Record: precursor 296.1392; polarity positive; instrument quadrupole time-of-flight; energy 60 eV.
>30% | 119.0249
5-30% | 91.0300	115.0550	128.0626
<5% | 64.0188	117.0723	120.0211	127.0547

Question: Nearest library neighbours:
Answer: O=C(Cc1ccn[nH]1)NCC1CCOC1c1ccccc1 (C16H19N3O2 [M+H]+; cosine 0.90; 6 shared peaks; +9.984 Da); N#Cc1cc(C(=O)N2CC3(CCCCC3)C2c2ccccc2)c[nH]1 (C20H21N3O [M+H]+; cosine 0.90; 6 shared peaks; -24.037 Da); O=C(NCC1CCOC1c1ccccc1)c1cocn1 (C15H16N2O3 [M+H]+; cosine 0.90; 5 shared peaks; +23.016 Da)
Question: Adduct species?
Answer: [M+H]+
Question: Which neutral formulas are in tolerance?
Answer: C17H17N3O2 (-0.5 ppm), C14H21ClF3N (+1.6 ppm), C15H16F3N3 (+7.8 ppm), C12H23FNO4P (-10.0 ppm); 24 CHNOPSFCl formulas within 10 ppm
Question: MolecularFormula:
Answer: C17H17N3O2
Question: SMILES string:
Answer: N#Cc1cc(C(=O)NCC2CCOC2c2ccccc2)c[nH]1
